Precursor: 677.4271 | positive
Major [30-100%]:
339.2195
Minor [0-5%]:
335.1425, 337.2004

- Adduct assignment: [2M+H]+
- State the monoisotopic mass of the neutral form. 338.2107
- Identify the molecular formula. C20H26N4O
- Can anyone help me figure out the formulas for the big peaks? 339.2195 C20H27N4O+
- Instrument: Bruker timsTOF Pro 2
- Energy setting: 20 eV
- CCS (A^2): 287.4
